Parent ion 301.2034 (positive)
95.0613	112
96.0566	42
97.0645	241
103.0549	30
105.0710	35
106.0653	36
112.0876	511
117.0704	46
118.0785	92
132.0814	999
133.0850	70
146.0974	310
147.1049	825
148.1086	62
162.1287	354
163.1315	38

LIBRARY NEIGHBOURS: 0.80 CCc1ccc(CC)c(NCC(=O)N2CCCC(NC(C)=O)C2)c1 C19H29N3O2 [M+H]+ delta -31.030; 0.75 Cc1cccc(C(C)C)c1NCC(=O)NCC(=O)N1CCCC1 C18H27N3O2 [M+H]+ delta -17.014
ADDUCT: [M+H]+
FORMULA: C17H24N4O
FRAGMENTS: 162.1287 C11H16N+, 147.1049 C10H13N+, 146.0974 C10H12N+, 132.0814 C9H10N+, 112.0876 C5H10N3+
RDBE: 8
SMILES: Cc1cc(NC(=O)CNc2ccc(C(C)(C)C)cc2)n(C)n1
INSTRUMENT: Bruker timsTOF Pro 2
COLLISION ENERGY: 60 eV
CCS: 180.8
